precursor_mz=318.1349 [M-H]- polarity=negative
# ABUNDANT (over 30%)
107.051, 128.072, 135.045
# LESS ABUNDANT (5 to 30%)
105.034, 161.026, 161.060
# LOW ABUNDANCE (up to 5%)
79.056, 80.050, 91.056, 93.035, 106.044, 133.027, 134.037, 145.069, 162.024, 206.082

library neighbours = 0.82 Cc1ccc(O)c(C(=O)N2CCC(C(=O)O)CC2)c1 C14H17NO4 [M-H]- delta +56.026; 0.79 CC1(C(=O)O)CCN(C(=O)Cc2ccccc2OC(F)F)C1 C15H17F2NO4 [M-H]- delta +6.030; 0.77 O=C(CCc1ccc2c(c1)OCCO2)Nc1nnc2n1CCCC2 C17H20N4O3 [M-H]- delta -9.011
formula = C17H21NO5
groups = carboxylic acid; amide; benzene ring; piperidine
smiles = O=C(O)C1CCCN(C(=O)CCc2ccc3c(c2)OCCO3)C1
instrument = Bruker timsTOF Pro 2
collision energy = 60 eV
ccs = 174.3
